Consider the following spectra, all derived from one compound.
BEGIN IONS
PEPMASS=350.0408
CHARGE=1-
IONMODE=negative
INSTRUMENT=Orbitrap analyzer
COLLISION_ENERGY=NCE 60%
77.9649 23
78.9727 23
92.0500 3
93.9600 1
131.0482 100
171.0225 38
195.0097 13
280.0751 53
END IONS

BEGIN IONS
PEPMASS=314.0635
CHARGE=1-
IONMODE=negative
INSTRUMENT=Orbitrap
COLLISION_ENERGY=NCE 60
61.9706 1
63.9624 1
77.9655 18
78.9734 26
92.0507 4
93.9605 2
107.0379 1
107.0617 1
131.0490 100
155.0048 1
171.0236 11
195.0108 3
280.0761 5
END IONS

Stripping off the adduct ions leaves 315.0714 from 350.0408 as [M+Cl]-; 315.0708 from 314.0635 as [M-H]-.
1. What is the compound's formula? C12H17N3O3S2
2. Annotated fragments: from the [M+Cl]- precursor, 78.9727 HNO2S-; 77.9649 NO2S-
3. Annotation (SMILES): NS(=O)(=O)c1ccc(NC(=S)NCC2CCCO2)cc1
